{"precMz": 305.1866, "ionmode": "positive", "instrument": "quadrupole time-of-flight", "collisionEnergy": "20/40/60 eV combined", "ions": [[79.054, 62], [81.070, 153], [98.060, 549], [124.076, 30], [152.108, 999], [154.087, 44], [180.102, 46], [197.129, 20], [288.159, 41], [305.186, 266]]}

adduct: [M+H]+
formula: C17H24N2O3
groups: amide, methoxy, aniline nitrogen, benzene ring
smiles: C(=O)(NCCNc1cc(OC)cc(OC)c1)C1CC=CCC1
